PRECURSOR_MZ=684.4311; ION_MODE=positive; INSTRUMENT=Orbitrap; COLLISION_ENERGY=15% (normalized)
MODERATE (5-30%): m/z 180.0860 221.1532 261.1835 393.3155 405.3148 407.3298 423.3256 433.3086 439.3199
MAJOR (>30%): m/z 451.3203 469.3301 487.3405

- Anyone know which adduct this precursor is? [M+NH4]+
- Neutral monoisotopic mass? 666.3979
- Which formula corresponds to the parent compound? C36H58O11
- Formula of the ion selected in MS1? C36H62NO11+
- Label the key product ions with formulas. 487.3405 C30H47O5+, 469.3301 C30H45O4+, 451.3203 C30H43O3+
- How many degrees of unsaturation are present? 8
- Biosynthetic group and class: Terpenoids; Triterpenoids
- SMILES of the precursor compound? CC1(C)CCC2(C(=O)OC3OC(CO)C(O)C(O)C3O)CCC3(C)C(=CCC4C5(C)CC(O)C(O)C(C)(CO)C5C(O)CC43C)C2C1
- Name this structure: chebuloside II
- Predominant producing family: Combretaceae
